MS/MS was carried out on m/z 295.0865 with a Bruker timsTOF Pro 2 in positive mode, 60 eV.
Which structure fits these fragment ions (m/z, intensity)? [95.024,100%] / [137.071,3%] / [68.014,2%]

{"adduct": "[M+H]+", "formula": "C12H14N4O3S", "groups": "carboxylic acid, amide, pyrazole, thiazole", "smiles": "CCCn1cc(C(=O)NCc2nc(C(=O)O)cs2)cn1", "name": "2-{[(1-propyl-1H-pyrazol-4-yl)formamido]methyl}-1,3-thiazole-4-carboxylic acid"}
